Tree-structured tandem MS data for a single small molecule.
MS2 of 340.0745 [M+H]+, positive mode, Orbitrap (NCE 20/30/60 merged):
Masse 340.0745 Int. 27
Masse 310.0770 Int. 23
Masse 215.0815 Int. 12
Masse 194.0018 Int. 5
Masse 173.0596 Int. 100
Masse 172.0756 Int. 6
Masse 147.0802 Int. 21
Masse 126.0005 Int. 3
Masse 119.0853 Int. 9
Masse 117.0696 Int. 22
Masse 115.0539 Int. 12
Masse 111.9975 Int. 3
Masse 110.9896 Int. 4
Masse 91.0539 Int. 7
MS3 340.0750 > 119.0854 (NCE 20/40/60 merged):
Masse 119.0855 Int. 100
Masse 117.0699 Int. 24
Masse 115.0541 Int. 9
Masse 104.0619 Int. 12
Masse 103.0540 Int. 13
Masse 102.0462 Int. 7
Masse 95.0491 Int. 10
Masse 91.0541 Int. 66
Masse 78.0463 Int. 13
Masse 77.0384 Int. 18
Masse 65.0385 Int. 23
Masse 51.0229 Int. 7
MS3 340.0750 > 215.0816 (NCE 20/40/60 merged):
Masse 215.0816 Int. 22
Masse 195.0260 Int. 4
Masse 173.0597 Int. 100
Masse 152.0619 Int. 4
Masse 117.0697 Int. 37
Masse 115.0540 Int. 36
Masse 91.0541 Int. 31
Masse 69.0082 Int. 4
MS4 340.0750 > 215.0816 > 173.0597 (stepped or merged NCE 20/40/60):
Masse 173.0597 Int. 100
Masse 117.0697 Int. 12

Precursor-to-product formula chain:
C17H14N3O3S+ -(C8H3N3O3S)-> C9H11+
formula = C17H13N3O3S
name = 3,6-dimethyl-N-[4-(2-thienyl)-1,2,5-oxadiazol-3-yl]-1-benzofuran-2-carboxamide
smiles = Cc1ccc2c(C)c(C(=O)Nc3nonc3-c3cccs3)oc2c1
